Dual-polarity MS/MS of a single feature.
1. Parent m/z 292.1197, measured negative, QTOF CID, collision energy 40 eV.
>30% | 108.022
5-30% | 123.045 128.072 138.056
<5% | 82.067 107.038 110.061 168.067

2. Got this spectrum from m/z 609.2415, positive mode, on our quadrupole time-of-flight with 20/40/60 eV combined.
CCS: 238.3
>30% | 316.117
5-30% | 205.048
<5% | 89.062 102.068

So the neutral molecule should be 293.1270 from 292.1197 as [M-H]-, 293.1261 from 609.2415 as [2M+Na]+.
Molecular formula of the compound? C15H19NO5
Fragment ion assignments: from the [2M+Na]+ precursor, 316.117 C15H19NNaO5+
Identified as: 1-[2-(2-methoxyphenoxy)acetamido]cyclopentane-1-carboxylic acid
Can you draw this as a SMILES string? COc1ccccc1OCC(=O)NC1(C(=O)O)CCCC1
